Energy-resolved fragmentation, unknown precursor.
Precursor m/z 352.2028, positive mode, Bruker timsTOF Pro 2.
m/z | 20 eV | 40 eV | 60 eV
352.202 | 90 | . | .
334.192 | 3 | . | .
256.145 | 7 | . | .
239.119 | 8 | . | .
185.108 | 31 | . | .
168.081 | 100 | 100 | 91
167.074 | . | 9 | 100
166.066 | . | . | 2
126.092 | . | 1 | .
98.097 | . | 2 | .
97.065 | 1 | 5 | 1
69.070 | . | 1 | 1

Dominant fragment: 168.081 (C12H10N+) at low energy, 167.074 (C12H9N+) at high energy.
Adduct:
[M+H]+
Peak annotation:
185.108 C12H13N2+, 168.081 C12H10N+, 167.074 C12H9N+
Best-fit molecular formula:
C21H25N3O2
Structure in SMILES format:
O=C(CCNC(=O)C1CCCC1)NC(c1ccccc1)c1ccccn1
